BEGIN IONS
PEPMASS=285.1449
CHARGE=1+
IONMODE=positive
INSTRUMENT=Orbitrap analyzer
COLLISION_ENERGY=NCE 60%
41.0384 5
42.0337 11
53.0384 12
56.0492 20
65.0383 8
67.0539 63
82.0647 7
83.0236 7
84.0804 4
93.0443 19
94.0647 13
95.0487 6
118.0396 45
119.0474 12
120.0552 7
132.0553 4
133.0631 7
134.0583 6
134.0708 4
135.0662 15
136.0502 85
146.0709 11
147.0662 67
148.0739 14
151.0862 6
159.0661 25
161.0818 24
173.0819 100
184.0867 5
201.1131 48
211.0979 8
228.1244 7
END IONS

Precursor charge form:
[M+H]+
MS2 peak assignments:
201.1131 C11H13N4+, 173.0819 C9H9N4+, 161.0818 C8H9N4+, 159.0661 C8H7N4+, 147.0662 C7H7N4+, 136.0502 C6H6N3O+, 118.0396 C6H4N3+, 67.0539 C5H7+
What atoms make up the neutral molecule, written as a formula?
C14H16N6O
Calculate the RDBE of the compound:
10
Which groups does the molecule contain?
piperidine; pyrimidine
Structure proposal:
Cc1noc(C2CCCN(c3ncnc4[nH]ccc34)C2)n1
